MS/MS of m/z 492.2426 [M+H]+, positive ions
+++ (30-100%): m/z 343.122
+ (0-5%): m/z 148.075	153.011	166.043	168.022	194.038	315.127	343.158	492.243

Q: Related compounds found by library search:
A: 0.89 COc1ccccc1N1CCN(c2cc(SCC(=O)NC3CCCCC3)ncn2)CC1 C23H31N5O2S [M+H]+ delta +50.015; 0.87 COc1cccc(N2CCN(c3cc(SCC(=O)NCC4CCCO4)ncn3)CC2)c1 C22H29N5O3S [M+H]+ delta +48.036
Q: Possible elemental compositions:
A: C27H33N5O2S (-0.4 ppm), C26H37NO6S (+2.4 ppm), C18H40Cl2FN7OS (-4.7 ppm); 93 CHNOPSFCl formulas within 5 ppm
Q: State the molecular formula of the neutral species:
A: C27H33N5O2S
Q: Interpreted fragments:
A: 343.122 C17H19N4O2S+; 166.043 C7H8N3S+
Q: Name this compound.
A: 2-({6-[4-(2-METHOXYPHENYL)PIPERAZIN-1-YL]PYRIMIDIN-4-YL}SULFANYL)-N-(4-PHENYLBUTAN-2-YL)ACETAMIDE
Q: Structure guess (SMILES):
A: COc1ccccc1N1CCN(c2cc(SCC(=O)NC(C)CCc3ccccc3)ncn2)CC1
Q: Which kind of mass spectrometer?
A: Orbitrap ID-X, MSn scans merged into one pseudo-MS2
Q: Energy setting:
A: NCE 20/30/40/60 merged
